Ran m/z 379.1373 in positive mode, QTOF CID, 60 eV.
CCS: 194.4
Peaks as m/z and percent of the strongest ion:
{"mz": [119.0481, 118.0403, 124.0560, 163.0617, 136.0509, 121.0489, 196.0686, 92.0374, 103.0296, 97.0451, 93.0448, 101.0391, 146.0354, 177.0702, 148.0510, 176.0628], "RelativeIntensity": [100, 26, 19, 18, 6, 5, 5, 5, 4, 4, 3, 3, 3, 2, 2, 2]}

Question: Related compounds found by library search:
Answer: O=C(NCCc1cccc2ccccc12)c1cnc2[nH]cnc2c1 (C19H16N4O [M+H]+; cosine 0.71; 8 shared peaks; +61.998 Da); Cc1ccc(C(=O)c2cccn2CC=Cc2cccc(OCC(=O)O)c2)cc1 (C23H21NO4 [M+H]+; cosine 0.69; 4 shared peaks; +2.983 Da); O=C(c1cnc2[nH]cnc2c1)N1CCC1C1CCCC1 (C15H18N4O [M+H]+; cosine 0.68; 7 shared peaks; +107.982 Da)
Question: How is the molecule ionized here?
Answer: [M+H]+
Question: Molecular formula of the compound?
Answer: C21H16F2N4O
Question: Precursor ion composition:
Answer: C21H17F2N4O+
Question: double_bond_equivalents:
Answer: 15
Question: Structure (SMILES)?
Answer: O=C(NC(Cc1cccc(F)c1)c1cccc(F)c1)c1cnc2[nH]cnc2c1
